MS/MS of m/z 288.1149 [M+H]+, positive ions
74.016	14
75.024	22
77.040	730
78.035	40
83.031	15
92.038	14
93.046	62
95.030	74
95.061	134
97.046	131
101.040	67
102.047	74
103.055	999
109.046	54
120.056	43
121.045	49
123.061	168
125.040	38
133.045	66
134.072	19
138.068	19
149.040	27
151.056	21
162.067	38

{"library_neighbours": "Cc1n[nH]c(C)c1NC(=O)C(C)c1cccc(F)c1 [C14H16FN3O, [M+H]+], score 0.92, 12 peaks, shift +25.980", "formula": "C15H14FN3O2", "smiles": "Cc1ccc(C(=O)NC2COc3ccc(F)cc3C2)nn1", "name": "N-(6-fluoro-3,4-dihydro-2H-1-benzopyran-3-yl)-6-methylpyridazine-3-carboxamide", "instrument": "Bruker timsTOF Pro 2", "collision_energy": "60 eV", "ccs": "173.3"}
